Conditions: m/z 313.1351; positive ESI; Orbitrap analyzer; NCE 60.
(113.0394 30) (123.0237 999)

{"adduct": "[M+H]+", "candidate_formulas": "C18H17FN2O2 (+1.3 ppm), C12H23Cl2FN4 (-1.8 ppm), C10H21FN4O4S (+3.4 ppm); 22 CHNOPSFCl formulas within 5 ppm", "formula": "C18H17FN2O2", "fragments": "123.0237 C7H4FO+", "smiles": "O=C(NCC1CC(=O)N(c2ccccc2)C1)c1ccccc1F"}
